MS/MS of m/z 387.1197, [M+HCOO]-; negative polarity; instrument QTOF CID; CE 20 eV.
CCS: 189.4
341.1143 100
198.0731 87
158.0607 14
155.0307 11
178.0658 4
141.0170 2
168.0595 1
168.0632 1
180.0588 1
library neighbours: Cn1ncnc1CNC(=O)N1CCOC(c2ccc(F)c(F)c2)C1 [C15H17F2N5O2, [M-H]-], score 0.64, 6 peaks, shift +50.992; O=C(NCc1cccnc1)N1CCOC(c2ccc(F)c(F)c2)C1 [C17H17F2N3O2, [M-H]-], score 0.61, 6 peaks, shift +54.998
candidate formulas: C16H20F2N2O2S (+0.4 ppm), C9H23N6O4PS (-7.1 ppm), C14H24ClFO6 (-8.9 ppm); 78 CHNOPSFCl formulas within 10 ppm
formula: C16H20F2N2O2S
precursor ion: C17H21F2N2O4S-
groups: urea, thioether, benzene ring, morpholine, aryl fluoride
smiles: O=C(NC1CCSCC1)N1CCOC(c2ccc(F)c(F)c2)C1
name: 2-(3,4-difluorophenyl)-N-(thian-4-yl)morpholine-4-carboxamide
